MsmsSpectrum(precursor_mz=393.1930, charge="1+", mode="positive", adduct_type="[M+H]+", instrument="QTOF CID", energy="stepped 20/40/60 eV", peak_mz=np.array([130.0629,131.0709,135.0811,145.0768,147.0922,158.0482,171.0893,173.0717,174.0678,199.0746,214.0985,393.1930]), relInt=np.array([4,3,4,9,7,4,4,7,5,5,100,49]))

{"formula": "C22H24N4O3", "smiles": "c1(C)ccc(-n2nc(C)cc2NC(=O)C(=O)NCCc2ccccc2OC)cc1"}
